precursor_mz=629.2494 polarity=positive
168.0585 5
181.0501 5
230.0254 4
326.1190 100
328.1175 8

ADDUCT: [2M+Na]+
NEUTRAL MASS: 303.1293
FORMULA: C17H21NO2S
NAME: 4-(cyclohexylmethanesulfinylmethyl)-2-phenyl-1,3-oxazole
SMILES: O=S(Cc1coc(-c2ccccc2)n1)CC1CCCCC1
INSTRUMENT: Bruker timsTOF Pro 2
COLLISION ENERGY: 20/40/60 eV combined
CCS: 248.3
